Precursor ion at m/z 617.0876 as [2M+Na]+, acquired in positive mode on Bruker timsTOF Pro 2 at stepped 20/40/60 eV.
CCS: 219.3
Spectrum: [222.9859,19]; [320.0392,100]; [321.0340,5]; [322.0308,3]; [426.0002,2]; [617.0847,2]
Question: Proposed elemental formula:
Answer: C13H15NO3S2
Question: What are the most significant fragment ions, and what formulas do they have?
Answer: 320.0392 C13H15NNaO3S2+
Question: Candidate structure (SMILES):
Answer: O=C(O)CN(C(=O)C1SCCc2sccc21)C1CC1
Question: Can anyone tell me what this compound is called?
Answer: 2-(N-cyclopropyl-1-{4H,6H,7H-thieno[3,2-c]thiopyran-4-yl}formamido)acetic acid
